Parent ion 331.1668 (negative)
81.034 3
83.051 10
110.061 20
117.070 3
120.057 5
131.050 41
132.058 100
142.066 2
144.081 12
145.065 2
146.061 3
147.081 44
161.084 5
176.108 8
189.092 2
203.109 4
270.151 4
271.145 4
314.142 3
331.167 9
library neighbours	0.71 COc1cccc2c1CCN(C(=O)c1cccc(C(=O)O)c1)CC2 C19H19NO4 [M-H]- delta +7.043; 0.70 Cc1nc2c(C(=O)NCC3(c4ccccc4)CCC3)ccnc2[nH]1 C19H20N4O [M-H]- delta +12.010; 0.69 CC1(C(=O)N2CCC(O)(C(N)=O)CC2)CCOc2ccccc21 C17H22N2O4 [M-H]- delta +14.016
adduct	[M-H]-
candidate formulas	C18H24N2O4 (+1.4 ppm), C16H29O5P (-3.6 ppm), C18H25ClN4 (-8.1 ppm), C16H23F3N2O2 (+8.8 ppm); 34 CHNOPSFCl formulas within 10 ppm
formula	C18H24N2O4
precursor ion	C18H23N2O4-
rdbe	8
groups	carboxylic acid; amide; methoxy; secondary amine; benzene ring; piperidine
smiles	COc1cccc2c1CCN(C(=O)C1CCC(C(=O)O)NC1)CC2
name	5-(6-methoxy-2,3,4,5-tetrahydro-1H-3-benzazepine-3-carbonyl)piperidine-2-carboxylic acid
instrument	Bruker timsTOF Pro 2
collision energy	40 eV
ccs	179.0
